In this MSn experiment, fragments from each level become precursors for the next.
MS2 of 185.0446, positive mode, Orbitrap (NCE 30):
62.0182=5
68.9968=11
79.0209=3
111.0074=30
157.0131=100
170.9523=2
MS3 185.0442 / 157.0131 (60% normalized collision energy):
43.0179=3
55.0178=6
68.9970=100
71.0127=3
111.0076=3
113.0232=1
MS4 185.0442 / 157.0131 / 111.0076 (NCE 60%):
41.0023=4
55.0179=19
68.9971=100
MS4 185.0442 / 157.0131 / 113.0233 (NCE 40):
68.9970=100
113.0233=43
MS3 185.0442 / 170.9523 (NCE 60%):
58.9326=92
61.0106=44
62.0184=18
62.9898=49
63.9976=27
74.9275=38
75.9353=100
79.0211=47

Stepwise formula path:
C8H9O5+, minus C2H4 gives C6H5O5+, minus CH2O2 gives C5H3O3+
C8H9O5+, minus C2H4 gives C6H5O5+, minus CO2 gives C5H5O3+
Adduct	[M+H]+
Formula	C8H8O5
Smiles	CCOc1cc(C(=O)O)oc(=O)c1
